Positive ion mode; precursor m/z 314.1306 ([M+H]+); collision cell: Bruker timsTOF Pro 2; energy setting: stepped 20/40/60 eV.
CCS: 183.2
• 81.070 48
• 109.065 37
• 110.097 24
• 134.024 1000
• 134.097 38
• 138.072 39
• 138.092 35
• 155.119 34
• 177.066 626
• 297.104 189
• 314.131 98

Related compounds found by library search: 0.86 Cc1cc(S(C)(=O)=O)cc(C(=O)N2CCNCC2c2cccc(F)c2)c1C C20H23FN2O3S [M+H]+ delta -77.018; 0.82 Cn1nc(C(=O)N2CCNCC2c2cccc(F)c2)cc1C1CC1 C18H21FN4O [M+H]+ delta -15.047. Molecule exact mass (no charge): 313.1227. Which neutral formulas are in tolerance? C17H16FN3O2 (+2.1 ppm), C16H21ClFNO2 (-3.7 ppm), C20H15N3O (+5.8 ppm), C12H22F2NO4P (-6.8 ppm); 35 CHNOPSFCl formulas within 10 ppm. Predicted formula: C17H16FN3O2. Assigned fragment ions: 297.104 C17H14FN2O2+, 177.066 C9H9N2O2+, 138.072 C8H9FN+, 134.024 C7H4NO2+. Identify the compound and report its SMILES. c1(C2CN(C(=O)c3cc(C#N)oc3C)CCN2)cccc(F)c1. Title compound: 4-[3-(3-fluorophenyl)piperazine-1-carbonyl]-5-methylfuran-2-carbonitrile.
